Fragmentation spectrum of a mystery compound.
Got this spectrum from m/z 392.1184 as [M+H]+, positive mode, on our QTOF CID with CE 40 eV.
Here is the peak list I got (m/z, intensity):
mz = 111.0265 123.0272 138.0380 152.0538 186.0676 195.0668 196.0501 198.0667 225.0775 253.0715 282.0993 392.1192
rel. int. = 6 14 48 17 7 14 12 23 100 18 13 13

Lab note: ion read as [M+H]+, so M = 392.1184 - 1.0073 = 391.1111 Da.
With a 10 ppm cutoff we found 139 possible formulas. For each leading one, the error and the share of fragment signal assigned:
C17H18FN5O3S -0.8 ppm, 100%
C18H22N3O3PS -2.1 ppm, 100%
C20H17N5O2S +2.1 ppm, 100%
C19H22ClN3O2S -2.6 ppm, 100%
Parsimony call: C20H17N5O2S (+2.1 ppm, RDBE 15) beats C17H18FN5O3S, which covers the fragments equally but needs more heteroatom kinds.
Fragments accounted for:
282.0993 C14H12N5O2+, loss of C6H6S
253.0715 C13H9N4O2+, loss of C7H9NS
225.0775 C12H9N4O+, loss of C8H9NOS
195.0668 C11H7N4+, loss of C9H11NO2S
152.0538 C8H10NS+, loss of C12H8N4O2
138.0380 C7H8NS+, loss of C13H10N4O2
123.0272 C7H7S+, loss of C13H11N5O2
Identified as 5-(2-oxo-2-{4H,5H,6H,7H-thieno[3,2-c]pyridin-5-yl}ethyl)-1-phenyl-1H,4H,5H-pyrazolo[3,4-d]pyrimidin-4-one (C20H17N5O2S); SMILES: n1cc2c(=O)n(CC(=O)N3CCc4sccc4C3)cnc2n1-c1ccccc1
